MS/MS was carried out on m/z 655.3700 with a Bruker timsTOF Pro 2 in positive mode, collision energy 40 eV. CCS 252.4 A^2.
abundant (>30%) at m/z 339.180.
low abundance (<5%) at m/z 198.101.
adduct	[2M+Na]+
formula	C17H24N4O2
fragments	339.180 C17H24N4NaO2+
groups	alcohol; urea; benzene ring; pyrazole
smiles	n1c(CCNC(=O)NCCC2(O)CCC2)c2ccccc2n1C
name	3-[2-(1-hydroxycyclobutyl)ethyl]-1-[2-(1-methyl-1H-indazol-3-yl)ethyl]urea
